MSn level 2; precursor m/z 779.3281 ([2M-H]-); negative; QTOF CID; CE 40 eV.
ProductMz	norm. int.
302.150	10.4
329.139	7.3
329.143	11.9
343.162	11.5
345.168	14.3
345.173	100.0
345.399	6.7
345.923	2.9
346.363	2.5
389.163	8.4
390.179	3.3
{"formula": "C22H22N4O3", "rdbe": "14", "name": "1-[2-methyl-4-(1H-1,2,4-triazol-1-yl)benzoyl]-4-phenylpiperidine-4-carboxylic acid", "smiles": "c1cccc(C2(C(=O)O)CCN(C(=O)c3ccc(-n4cncn4)cc3C)CC2)c1"}
